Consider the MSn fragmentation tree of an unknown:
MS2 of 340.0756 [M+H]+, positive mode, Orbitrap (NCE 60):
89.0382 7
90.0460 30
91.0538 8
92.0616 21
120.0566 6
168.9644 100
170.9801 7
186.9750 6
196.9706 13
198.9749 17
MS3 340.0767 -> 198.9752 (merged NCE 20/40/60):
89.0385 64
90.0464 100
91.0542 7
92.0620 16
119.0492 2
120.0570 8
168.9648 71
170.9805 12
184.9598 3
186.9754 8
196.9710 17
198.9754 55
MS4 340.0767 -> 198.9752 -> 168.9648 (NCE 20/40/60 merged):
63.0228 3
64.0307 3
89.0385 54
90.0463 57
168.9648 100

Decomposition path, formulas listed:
C13H19BrN5O+ -(C5H11N5)-> C8H8BrO+ -(CH2O)-> C7H6Br+
What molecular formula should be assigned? C13H18BrN5O. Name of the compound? N-(5-bromo-2-methoxybenzyl)-2-butyl-2H-tetrazol-5-amine. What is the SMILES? CCCCn1nnc(NCc2cc(Br)ccc2OC)n1.
